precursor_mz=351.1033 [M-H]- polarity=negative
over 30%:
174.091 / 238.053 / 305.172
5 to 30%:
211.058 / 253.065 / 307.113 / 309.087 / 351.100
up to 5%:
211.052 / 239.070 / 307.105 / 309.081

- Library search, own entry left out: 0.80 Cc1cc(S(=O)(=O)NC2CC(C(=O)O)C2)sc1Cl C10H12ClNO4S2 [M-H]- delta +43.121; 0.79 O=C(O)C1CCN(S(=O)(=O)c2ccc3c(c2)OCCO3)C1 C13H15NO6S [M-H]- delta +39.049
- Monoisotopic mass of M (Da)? 352.1093
- Formulas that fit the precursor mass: C14H17FN6O2S (-3.4 ppm), C16H20N2O5S (+3.6 ppm), C18H17N4O2P (+4.7 ppm), C14H14F6N4 (-4.8 ppm); 101 CHNOPSFCl formulas within 10 ppm
- Molecular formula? C16H20N2O5S
- Fragment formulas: 307.113 C15H19N2O3S-; 253.065 C11H13N2O3S-; 238.053 C11H12NO3S-; 174.091 C11H12NO-
- Compound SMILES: CC(=O)N1CCCc2cc(S(=O)(=O)NC3CC(C(=O)O)C3)ccc21
- Which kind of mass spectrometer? Bruker timsTOF Pro 2
- Which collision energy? stepped 20/40/60 eV
- CCS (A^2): 199.9
